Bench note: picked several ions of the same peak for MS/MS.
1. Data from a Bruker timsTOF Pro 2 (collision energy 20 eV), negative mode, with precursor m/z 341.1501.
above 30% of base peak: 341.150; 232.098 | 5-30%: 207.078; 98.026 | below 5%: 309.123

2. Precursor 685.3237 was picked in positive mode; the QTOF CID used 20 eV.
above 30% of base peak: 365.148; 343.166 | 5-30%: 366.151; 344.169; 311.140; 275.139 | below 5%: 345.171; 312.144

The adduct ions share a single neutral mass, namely 342.1574 from 341.1501 as [M-H]-; 342.1582 from 685.3237 as [2M+H]+.
Top-ranked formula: C19H22N2O4. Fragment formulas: from the [M-H]- precursor, 232.098 C13H14NO3-; 207.078 C10H11N2O3-; 98.026 C4H4NO2-. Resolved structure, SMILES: C(OC)c1ccccc1CNC(=O)C1CC(=O)N(Cc2ccco2)C1.
